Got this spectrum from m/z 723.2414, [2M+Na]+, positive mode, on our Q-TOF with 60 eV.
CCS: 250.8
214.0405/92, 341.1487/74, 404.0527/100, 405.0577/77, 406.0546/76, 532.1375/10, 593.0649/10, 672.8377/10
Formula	C20H18N2O4
